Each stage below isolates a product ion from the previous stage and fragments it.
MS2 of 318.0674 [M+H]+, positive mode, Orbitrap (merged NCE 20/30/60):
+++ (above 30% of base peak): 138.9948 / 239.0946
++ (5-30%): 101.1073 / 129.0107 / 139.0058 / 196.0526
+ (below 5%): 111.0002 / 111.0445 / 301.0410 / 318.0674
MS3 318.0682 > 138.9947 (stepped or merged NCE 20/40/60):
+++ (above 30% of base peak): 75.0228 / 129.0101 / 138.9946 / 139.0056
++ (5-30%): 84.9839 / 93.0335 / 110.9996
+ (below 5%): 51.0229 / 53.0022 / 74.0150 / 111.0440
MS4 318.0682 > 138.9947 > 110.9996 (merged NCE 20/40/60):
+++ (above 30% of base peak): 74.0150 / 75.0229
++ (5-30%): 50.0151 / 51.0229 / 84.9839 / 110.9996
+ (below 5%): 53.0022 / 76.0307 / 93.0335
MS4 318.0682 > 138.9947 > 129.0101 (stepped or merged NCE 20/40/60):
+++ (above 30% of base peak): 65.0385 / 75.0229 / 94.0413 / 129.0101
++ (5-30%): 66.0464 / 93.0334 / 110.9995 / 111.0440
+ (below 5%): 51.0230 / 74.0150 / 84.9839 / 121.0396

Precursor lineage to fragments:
C12H17ClN3O3S+ -(C5H13N3O2S)-> C7H4ClO+ -(CO)-> C6H4Cl+
1. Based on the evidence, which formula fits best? C12H16ClN3O3S
2. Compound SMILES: NS(=O)(=O)N1CCCN(C(=O)c2ccc(Cl)cc2)CC1
